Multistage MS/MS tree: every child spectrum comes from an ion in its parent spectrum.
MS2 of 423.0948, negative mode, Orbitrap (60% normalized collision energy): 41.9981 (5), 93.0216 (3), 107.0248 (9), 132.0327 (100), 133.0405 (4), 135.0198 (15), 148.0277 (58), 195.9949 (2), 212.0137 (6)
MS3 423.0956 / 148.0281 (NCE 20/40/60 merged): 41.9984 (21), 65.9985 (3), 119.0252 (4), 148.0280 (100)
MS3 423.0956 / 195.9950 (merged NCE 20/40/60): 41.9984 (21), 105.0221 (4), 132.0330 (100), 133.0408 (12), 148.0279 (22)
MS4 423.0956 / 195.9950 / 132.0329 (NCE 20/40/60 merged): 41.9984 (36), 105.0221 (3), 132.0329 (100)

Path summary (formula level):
C18H17F2N4O4S-, minus C11H13F2N2O gives C7H4N2O3S-, minus O2S gives C7H4N2O-
Question: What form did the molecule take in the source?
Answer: [M-H]-
Question: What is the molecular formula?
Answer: C18H18F2N4O4S
Question: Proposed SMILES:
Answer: O=c1[nH]c2ccc(S(=O)(=O)N3CCN(c4ccccc4OC(F)F)CC3)cc2[nH]1
